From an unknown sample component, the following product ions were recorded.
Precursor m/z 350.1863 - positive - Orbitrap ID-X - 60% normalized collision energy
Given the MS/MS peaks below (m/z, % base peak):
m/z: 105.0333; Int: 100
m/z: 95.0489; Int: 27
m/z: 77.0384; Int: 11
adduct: [M+H]+
formula: C21H23N3O2
class: N-alkylindoles
smiles: CCCCCCn1c(O)c(N=NC(=O)c2ccccc2)c2ccccc21
